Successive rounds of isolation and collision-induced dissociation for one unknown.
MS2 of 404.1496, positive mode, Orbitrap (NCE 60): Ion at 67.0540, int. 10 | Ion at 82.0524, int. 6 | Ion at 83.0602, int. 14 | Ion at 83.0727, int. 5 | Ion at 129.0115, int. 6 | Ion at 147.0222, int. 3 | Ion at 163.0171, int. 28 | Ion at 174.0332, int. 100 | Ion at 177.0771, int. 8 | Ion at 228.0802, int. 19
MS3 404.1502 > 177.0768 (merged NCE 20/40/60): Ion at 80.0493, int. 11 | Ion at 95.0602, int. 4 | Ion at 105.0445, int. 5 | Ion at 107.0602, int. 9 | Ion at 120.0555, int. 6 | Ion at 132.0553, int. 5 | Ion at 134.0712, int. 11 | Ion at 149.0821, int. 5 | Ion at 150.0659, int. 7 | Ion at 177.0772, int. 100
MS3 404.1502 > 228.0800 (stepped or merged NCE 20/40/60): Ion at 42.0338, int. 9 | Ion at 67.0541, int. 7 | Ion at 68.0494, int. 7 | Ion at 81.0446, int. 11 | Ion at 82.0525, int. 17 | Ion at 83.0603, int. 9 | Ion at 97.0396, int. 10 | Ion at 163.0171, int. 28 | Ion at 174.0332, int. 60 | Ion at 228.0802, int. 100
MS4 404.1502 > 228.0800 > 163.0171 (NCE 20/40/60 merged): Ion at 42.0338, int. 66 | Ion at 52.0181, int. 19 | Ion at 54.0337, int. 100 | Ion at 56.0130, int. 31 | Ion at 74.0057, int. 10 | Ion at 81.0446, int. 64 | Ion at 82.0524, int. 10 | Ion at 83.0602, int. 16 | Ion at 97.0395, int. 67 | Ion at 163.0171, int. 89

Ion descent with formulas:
C17H22N7O3S+ -(C9H13N3O2S)-> C8H9N4O+
C17H22N7O3S+ -(C8H8N4O)-> C9H14N3O2S+
1. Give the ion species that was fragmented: [M+H]+
2. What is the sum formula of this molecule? C17H21N7O3S
3. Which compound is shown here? 2-({1-[(1-methyl-1H-imidazol-2-yl)sulfonyl]piperidin-4-yl}oxy)-5-(1-methyl-1H-pyrazol-4-yl)pyrimidine
4. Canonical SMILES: Cn1cc(-c2cnc(OC3CCN(S(=O)(=O)c4nccn4C)CC3)nc2)cn1
